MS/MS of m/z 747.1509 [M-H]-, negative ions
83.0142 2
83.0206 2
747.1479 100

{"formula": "C37H36N2O9S3", "class": "Benzene and substituted derivatives / Phenylmethylamines", "smiles": "CCN(Cc1cccc(S(=O)(=O)[O-])c1)c1ccc(C(=C2C=CC(=[N+](CC)Cc3cccc(S(=O)(=O)O)c3)C=C2)c2ccccc2S(=O)(=O)O)cc1", "name": "Brillant blue", "instrument": "Orbitrap ID-X", "collision_energy": "NCE 20%"}
